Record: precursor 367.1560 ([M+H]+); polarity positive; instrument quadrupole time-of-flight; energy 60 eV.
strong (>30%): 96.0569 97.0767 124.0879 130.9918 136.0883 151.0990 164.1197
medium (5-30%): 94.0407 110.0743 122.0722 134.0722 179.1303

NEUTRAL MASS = 366.1474
PRECURSOR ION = C15H23N6O3S+
FRAGMENTS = 179.1303 C9H15N4+, 164.1197 C9H14N3+, 151.0990 C7H11N4+, 136.0883 C7H10N3+, 130.9918 C3H3N2O2S+, 124.0879 C6H10N3+, 97.0767 C5H9N2+, 96.0569 C4H6N3+
FORMULA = C15H22N6O3S
RDBE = 8
GROUPS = lactam, sulfonamide, imidazole, pyrazole
SMILES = CCn1cncc1S(=O)(=O)NC1CCCN(c2ccnn2CC)C1=O
